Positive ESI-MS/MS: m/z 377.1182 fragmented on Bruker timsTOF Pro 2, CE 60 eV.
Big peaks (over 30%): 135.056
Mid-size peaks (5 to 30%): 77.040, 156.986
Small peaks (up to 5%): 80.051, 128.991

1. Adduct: [M+H]+
2. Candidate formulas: C18H18ClFN4O2 (+1.8 ppm), C16H14F6N4 (-3.6 ppm), C15H21F5O3S (-5.9 ppm), C12H21N6O4PS (+7.1 ppm); 133 CHNOPSFCl formulas within 10 ppm
3. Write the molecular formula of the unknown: C18H18ClFN4O2
4. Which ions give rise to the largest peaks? 156.986 C7H3ClFO+, 128.991 C6H3ClF+
5. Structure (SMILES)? O=C(c1n[nH]c2c1CCC2)N1CCN(C(=O)c2c(F)cccc2Cl)CC1
